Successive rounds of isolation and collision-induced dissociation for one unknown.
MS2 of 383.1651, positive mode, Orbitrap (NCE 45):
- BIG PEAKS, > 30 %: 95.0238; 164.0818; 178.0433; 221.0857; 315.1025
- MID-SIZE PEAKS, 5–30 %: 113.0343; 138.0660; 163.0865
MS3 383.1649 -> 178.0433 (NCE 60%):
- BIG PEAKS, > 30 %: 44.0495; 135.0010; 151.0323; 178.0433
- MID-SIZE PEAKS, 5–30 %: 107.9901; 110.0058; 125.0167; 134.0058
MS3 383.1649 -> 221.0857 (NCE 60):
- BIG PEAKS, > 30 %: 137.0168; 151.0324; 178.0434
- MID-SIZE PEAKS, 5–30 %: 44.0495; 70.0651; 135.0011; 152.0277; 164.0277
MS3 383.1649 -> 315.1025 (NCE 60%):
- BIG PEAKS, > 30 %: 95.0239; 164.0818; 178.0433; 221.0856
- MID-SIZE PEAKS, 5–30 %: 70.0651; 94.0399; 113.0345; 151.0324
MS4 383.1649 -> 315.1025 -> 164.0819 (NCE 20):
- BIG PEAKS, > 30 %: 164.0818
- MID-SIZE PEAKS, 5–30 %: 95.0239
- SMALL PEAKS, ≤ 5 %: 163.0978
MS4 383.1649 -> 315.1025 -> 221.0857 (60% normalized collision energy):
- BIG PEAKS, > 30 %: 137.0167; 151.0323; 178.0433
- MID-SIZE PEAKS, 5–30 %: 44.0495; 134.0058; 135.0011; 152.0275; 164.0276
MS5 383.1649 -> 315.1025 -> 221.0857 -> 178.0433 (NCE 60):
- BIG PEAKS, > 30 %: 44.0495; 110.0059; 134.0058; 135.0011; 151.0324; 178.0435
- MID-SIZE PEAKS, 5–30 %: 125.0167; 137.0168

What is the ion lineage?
C19H23N6OS+ -(C11H15N3O)-> C8H8N3S+
C19H23N6OS+ -(C9H10N2O)-> C10H13N4S+
C19H23N6OS+ -(C5H8)-> C14H15N6OS+ -(C6H5N3S)-> C8H10N3O+
C19H23N6OS+ -(C5H8)-> C14H15N6OS+ -(C4H2N2O)-> C10H13N4S+ -(C2H5N)-> C8H8N3S+
- Identify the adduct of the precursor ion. [M+H]+
- Anyone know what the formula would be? C19H22N6OS
- Please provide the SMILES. O=C(c1ccnn1C1CCCC1)N1CCN(c2ncnc3ccsc23)CC1
